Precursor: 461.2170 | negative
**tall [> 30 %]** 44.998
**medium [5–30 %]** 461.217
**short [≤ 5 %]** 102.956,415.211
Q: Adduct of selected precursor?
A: [M+HCOO]-
Q: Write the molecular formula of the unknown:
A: C24H32O6
Q: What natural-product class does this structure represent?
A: Terpenoids > Steroids > Bufadienolides
Q: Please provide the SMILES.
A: OC12CCC3C(CCC4(C)C(c5ccc(=O)oc5)C(O)C5OC354)C1(C)CCC(O)C2
Q: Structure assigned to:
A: Desacetylcinobufotalin
Q: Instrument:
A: Orbitrap ID-X
Q: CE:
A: 20% (normalized)
